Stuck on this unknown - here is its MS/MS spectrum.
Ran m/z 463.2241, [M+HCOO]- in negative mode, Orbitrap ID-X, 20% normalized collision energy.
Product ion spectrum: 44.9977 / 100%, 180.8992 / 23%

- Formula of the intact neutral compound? C26H30N2O3
- Propose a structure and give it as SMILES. CC(C)Oc1ccc(C(=O)NCC(c2cccc3ccccc23)N2CCOCC2)cc1
